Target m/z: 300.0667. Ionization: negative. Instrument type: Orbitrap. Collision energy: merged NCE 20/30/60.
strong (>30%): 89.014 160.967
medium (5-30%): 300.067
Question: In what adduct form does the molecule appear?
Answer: [M-H]-
Question: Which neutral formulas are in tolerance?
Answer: C11H12F5NO3 (+0.8 ppm), C11H21ClFNOS2 (+0.9 ppm), C13H17Cl2N3O (-3.0 ppm), C13H12N5O2P (+3.7 ppm), C8H14ClF2N5O3 (-4.5 ppm); 28 CHNOPSFCl formulas within 5 ppm
Question: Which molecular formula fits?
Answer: C13H17Cl2N3O
Question: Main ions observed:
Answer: 89.014 C5HN2-
Question: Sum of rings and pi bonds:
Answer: 6
Question: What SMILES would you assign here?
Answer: O=C(Nc1cc(Cl)nc(Cl)c1)NC1CCCCCC1
